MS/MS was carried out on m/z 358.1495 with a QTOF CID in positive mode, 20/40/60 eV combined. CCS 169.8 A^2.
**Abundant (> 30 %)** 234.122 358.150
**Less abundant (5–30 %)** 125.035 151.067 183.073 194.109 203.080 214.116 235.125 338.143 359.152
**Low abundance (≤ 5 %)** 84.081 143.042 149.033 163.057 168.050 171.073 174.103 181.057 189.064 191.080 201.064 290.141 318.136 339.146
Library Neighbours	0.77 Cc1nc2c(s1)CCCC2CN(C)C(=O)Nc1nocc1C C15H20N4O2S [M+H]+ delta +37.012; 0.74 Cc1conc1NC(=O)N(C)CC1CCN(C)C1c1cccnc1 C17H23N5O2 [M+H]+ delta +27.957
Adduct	[M+H]+
Formula	C15H18F3N5O2
Smiles	Cc1conc1NC(=O)N(C)CC1CCc2nc(C(F)(F)F)cn2C1
